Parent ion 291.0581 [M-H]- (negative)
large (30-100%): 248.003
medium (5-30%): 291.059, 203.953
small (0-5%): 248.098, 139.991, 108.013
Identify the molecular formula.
C11H17ClN2O3S
Which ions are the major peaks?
248.003 C8H9ClN2O3S-; 203.953 C6H3ClNO3S-; 108.013 C2H6NO2S-
Enter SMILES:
CCCOc1ccc(NS(=O)(=O)N(C)C)cc1Cl
Known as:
[(3-chloro-4-propoxyphenyl)sulfamoyl]dimethylamine
Instrument:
Bruker timsTOF Pro 2
CE:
20 eV
CCS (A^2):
167.4
